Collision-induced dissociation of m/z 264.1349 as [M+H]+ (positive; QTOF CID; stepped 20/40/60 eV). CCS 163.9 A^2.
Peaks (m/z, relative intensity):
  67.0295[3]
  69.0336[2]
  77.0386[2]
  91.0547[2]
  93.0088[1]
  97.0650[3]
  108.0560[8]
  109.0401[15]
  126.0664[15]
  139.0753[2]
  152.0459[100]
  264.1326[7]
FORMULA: C13H17N3O3
SMILES: O=C(Nc1cc(C)[nH]c(=O)n1)C1CCOC1C1CC1
